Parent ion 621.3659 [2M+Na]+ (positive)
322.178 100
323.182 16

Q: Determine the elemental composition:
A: C19H25NO2
Q: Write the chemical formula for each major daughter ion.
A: 322.178 C19H25NNaO2+
Q: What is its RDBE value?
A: 8
Q: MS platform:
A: Bruker timsTOF Pro 2
Q: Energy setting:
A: 40 eV
Q: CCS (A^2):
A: 242.4
